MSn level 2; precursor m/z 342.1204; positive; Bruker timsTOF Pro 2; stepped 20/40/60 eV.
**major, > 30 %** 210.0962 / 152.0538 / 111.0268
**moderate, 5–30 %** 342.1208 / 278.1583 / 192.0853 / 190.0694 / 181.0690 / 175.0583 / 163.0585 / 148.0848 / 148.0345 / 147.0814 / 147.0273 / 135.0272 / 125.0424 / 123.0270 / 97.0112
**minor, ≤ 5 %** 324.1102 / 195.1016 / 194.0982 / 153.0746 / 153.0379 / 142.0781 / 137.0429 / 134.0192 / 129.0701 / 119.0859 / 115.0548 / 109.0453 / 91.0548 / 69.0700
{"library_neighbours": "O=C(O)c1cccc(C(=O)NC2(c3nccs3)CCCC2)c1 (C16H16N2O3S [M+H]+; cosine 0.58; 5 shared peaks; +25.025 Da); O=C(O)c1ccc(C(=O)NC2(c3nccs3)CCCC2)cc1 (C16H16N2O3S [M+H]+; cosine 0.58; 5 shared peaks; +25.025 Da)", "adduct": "[M+H]+", "formula": "C16H23NO3S2", "groups": "sulfonamide, piperidine, thiophene", "smiles": "O=S(=O)(CC1CCC1)N1CCC2(CC1)OCCc1ccsc12", "name": "1-cyclobutylmethanesulfonyl-4',5'-dihydrospiro[piperidine-4,7'-thieno[2,3-c]pyran]"}
